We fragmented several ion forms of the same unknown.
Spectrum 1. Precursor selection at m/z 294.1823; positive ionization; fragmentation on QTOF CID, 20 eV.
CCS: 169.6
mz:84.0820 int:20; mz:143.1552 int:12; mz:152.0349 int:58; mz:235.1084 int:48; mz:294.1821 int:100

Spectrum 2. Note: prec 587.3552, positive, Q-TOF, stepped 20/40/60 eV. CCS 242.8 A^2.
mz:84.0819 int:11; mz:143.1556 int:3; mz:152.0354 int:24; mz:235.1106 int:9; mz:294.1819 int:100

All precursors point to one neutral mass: 293.1750 from 294.1823 as [M+H]+, 293.1740 from 587.3552 as [2M+H]+.
What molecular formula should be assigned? C15H23N3O3. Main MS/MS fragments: from the [2M+H]+ precursor, 294.1819 C15H24N3O3+; 152.0354 C7H6NO3+; 143.1556 C8H19N2+; 84.0819 C5H10N+. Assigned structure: COc1cc(=O)[nH]cc1C(=O)N1CCCC(NC(C)C)C1. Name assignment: 4-methoxy-5-{3-[(propan-2-yl)amino]piperidine-1-carbonyl}-1,2-dihydropyridin-2-one.
